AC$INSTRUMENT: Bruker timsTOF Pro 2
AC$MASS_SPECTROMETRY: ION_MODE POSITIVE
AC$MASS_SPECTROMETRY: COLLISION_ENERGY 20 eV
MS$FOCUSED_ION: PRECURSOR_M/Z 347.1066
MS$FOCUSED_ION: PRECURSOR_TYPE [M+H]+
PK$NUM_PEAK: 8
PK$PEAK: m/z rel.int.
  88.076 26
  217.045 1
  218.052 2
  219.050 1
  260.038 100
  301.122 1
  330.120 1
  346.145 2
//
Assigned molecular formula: C17H18N2O4S
Any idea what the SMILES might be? O=C(Nc1sc2c(c1C(=O)N1CCC(O)C1)CCC2)c1ccco1
